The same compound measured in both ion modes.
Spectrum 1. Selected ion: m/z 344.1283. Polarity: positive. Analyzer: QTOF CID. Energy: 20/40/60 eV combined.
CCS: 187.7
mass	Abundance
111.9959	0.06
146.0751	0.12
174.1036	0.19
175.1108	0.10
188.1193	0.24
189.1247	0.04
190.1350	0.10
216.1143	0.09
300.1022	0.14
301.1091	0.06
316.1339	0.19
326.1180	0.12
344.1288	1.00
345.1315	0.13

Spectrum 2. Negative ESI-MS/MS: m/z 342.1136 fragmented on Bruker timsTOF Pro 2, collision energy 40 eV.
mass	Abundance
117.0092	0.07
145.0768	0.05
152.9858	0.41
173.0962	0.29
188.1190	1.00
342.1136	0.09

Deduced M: 343.1210 from 344.1283 as [M+H]+; 343.1209 from 342.1136 as [M-H]-.
Based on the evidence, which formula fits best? C17H18ClN5O
Identify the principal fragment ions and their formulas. from the [M-H]- precursor, 188.1190 C11H14N3-; 152.9858 C6H2ClN2O-; 117.0092 C6HN2O-
Exam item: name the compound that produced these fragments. N-(5-chloropyridin-2-yl)-1,3-dimethyl-6-(propan-2-yl)-1H-pyrazolo[3,4-b]pyridine-4-carboxamide
Structure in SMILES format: Cc1nn(C)c2nc(C(C)C)cc(C(=O)Nc3ccc(Cl)cn3)c12
